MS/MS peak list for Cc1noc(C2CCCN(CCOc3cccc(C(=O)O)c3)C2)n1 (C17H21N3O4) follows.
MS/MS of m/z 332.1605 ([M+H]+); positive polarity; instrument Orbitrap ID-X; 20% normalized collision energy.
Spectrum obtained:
Mass  Abund
110.096  32
194.129  183
248.128  73
276.123  23
314.150  97
332.160  999
